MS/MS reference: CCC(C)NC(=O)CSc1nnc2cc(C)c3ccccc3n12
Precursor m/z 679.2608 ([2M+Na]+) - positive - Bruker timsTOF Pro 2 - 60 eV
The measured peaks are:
168.046 (31) 206.070 (9) 278.037 (3) 351.126 (100)
